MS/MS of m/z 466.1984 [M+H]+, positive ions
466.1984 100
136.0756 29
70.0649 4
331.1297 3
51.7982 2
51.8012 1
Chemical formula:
C26H23N7O2
Q: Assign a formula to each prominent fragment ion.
136.0756 C8H10NO+, 70.0649 C4H8N+
Substance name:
Acalabrutinib
Annotation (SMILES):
CC#CC(=O)N1CCCC1c1nc(-c2ccc(C(=O)Nc3ccccn3)cc2)c2c(N)nccn12
Which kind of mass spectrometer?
Orbitrap ID-X
Collision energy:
15% (normalized)
